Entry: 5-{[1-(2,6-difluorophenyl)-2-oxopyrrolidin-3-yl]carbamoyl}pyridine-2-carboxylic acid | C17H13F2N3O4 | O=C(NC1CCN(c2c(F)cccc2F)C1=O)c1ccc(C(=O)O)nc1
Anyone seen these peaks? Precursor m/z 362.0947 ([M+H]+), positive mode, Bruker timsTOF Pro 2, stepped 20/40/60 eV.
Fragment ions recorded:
140.0314 39 C7H4F2N+
142.0472 28 C7H6F2N+
196.0580 52 C10H8F2NO+
211.0684 31 C10H9F2N2O+
239.0635 61 C11H9F2N2O2+
316.0903 100 C16H12F2N3O2+
344.0849 48 C17H12F2N3O3+
362.0954 68 C17H14F2N3O4+
Ion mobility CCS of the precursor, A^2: 190.1
